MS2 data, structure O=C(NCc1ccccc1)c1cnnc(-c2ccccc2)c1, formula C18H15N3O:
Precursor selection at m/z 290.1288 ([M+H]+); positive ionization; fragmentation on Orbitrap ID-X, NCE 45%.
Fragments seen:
| m/z | rel. int. | ion |
|---|---|---|
| 54.0336 | 58 |  |
| 91.0540 | 100 | C7H7+ |
| 104.0492 | 9 | C7H6N+ |
| 106.0648 | 11 | C7H8N+ |
| 130.0651 | 19 |  |
| 147.0666 | 13 |  |
| 157.0761 | 86 | C10H9N2+ |
| 158.0601 | 13 |  |
| 164.0933 | 11 |  |
| 185.0712 | 71 | C11H9N2O+ |
| 290.1276 | 11 | C18H16N3O+ |
